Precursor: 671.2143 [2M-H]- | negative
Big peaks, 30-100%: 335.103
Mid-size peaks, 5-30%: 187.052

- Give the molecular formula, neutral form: C19H16N2O4
- Rings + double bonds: 13
- Structural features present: carboxylic acid; amide; benzene ring; pyridine
- Proposed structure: O=C(NCC(C(=O)O)c1ccccc1)c1cc2ccccc2c(=O)[nH]1
- Which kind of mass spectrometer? Bruker timsTOF Pro 2
- Which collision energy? 20 eV
- Collision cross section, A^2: 247.6
